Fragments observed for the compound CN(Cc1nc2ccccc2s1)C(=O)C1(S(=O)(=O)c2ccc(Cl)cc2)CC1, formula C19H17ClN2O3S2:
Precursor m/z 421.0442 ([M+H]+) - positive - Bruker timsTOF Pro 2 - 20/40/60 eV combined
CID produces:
SMALL [below 5%] | 104.0500 / 115.0548 / 116.0624 / 242.9885 [C10H8ClO3S+]
MEDIUM [5-30%] | 111.0000 [C6H4Cl+] / 138.9953
LARGE [above 30% of base peak] | 148.0222 [C8H6NS+] / 421.0450 [C19H18ClN2O3S2+]
CCS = 191.3
